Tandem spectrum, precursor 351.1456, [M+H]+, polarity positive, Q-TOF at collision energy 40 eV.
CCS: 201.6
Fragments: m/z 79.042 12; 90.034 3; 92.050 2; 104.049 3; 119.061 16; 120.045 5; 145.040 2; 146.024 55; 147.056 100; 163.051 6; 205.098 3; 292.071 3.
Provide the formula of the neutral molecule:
C19H18N4O3
Predicted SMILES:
CCCNC(=O)c1ccccc1NC(=O)c1cc(-c2ccncc2)on1
